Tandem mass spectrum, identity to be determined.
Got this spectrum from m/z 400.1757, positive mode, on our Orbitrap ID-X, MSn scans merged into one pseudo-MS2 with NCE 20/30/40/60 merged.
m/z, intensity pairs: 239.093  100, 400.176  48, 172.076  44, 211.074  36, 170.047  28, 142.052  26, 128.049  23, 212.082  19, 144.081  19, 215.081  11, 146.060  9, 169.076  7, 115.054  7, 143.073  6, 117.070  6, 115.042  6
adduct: [M+H]+
formula: C23H21N5O2
smiles: Cc1nc(-c2ccccc2)cc2nn(CC(=O)N3CCCc4ccccc43)c(=O)n12
